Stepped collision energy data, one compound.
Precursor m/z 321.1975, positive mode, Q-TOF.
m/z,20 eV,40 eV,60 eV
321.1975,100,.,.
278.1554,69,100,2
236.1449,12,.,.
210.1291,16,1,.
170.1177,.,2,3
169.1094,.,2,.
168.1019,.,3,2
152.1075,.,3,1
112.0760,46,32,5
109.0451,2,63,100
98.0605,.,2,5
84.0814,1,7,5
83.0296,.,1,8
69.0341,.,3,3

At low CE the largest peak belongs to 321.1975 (C18H26FN2O2+); by high CE, 109.0451 (C7H6F+) is largest.
Ion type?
[M+H]+
Annotate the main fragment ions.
278.1554 C16H21FNO2+, 236.1449 C14H19FNO+, 210.1291 C12H17FNO+, 112.0760 C6H10NO+, 109.0451 C7H6F+
What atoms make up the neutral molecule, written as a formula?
C18H25FN2O2
Compound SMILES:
CC1NCCC1C(=O)N1CCC(OCc2ccc(F)cc2)CC1
